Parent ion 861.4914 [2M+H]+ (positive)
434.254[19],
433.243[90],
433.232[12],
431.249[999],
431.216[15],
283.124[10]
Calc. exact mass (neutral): 430.2402
What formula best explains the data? C23H34N4O2S
Substructure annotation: sulfonamide; benzene ring; piperidine
Structure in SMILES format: Cc1c(C)c(C)c(S(=O)(=O)N2CCCC(c3nnc4n3CCCCC4)C2)c(C)c1C
Instrument: Bruker timsTOF Pro 2
Collision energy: 20/40/60 eV combined
